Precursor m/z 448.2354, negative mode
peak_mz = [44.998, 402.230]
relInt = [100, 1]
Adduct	[M+HCOO]-
Candidate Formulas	C24H29N5O (0.0 ppm), C16H30F5N5O (+0.4 ppm), C24H37NS2 (+1.1 ppm); 24 CHNOPSFCl formulas within 5 ppm
Formula	C24H29N5O
Smiles	Cc1ccc(-c2cc3c(N4CCCC(C(=O)NCC5CC5)C4)nccn3n2)c(C)c1
Instrument	Orbitrap ID-X
Collision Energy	stepped or merged NCE 15/20/60
